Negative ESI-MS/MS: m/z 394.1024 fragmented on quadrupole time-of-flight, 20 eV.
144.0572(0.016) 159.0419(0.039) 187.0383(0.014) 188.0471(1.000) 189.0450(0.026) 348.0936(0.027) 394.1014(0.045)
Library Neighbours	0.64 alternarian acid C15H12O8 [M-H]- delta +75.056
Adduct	[M+HCOO]-
Candidate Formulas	C17H14F3N3O2 (+1.1 ppm), C11H16F5N3O4 (-5.4 ppm), C12H23ClF2NO4P (+5.9 ppm), C16H22Cl2FNO2 (+8.7 ppm); 88 CHNOPSFCl formulas within 10 ppm
Formula	C17H14F3N3O2
Smiles	O=c1c2ccncc2ncn1CC(O)Cc1ccc(C(F)(F)F)cc1
Name	3-{2-hydroxy-3-[4-(trifluoromethyl)phenyl]propyl}-3H,4H-pyrido[3,4-d]pyrimidin-4-one
